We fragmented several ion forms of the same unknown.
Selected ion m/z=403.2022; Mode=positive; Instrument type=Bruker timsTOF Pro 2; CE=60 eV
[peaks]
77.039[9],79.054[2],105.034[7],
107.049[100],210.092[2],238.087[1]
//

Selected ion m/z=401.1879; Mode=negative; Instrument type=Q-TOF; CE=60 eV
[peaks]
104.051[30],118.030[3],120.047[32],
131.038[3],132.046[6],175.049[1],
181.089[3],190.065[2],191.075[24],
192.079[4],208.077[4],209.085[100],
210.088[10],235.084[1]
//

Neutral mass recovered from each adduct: 402.1949 from 403.2022 as [M+H]+, 402.1952 from 401.1879 as [M-H]-.
{"formula": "C25H26N2O3", "fragments": "from the [M+H]+ precursor, 107.049 C7H7O+, 105.034 C7H5O+, 77.039 C6H5+", "smiles": "Cc1ccc(C(=O)NCc2ccc(OC(C)C)cc2)cc1NC(=O)c1ccccc1"}
